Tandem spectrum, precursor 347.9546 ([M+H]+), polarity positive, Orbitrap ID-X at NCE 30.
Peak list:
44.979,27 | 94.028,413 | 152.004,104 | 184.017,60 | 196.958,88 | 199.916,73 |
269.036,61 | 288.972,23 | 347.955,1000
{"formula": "C12H6BrN5OS", "smiles": "c1ccoc1-c1nnc2sc(-c3cncc(Br)c3)nn12"}
